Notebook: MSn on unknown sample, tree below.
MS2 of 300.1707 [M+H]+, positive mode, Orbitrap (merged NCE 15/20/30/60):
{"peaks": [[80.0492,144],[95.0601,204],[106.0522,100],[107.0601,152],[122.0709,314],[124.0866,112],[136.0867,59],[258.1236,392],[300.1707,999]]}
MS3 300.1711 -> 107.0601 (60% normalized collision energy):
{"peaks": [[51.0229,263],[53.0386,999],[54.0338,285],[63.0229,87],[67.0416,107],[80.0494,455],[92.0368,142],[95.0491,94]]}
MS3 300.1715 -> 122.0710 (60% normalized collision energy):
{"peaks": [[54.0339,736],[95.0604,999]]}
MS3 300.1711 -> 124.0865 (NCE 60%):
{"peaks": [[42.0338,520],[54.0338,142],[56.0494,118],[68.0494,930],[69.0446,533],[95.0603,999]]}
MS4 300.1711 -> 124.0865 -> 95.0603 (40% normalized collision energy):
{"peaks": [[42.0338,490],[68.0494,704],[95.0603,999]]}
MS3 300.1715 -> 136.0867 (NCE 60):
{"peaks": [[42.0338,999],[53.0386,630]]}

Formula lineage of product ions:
C17H22N3O2+ -(C11H15NO2)-> C6H7N2+
C17H22N3O2+ -(C11H14O2)-> C6H8N3+
C17H22N3O2+ -(C11H12O2)-> C6H10N3+ -(CH3N)-> C5H7N2+
C17H22N3O2+ -(C10H12O2)-> C7H10N3+
FORMULA	C17H21N3O2
SMILES	CC(C)c1ccccc1OCC(=O)N1CCc2[nH]ncc2C1
